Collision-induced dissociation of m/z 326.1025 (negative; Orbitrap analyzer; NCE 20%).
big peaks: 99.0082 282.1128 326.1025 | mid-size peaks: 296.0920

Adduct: [M-H]-
Formula: C18H17NO5
Fragments: 296.0920 C17H14NO4-, 282.1128 C17H16NO3-, 99.0082 C4H3O3-
Class: Benzene and substituted derivatives / Diphenylethers
Smiles: COc1ccccc1Oc1ccc(N2CC(C(=O)O)CC2=O)cc1
